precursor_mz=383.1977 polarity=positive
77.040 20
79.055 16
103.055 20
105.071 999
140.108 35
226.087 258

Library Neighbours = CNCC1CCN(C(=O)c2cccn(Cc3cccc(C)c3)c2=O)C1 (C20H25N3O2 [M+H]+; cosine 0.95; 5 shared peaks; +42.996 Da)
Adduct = [M+H]+
Formula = C22H26N2O4
Fragments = 226.087 C14H12NO2+; 140.108 C8H14NO+; 105.071 C8H9+
Smiles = Cc1cccc(Cn2cccc(C(=O)N3CCCCC3CCC(=O)O)c2=O)c1
Name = 3-(1-{1-[(3-methylphenyl)methyl]-2-oxo-1,2-dihydropyridine-3-carbonyl}piperidin-2-yl)propanoic acid
Instrument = Bruker timsTOF Pro 2
Collision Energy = 40 eV
Ccs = 192.2
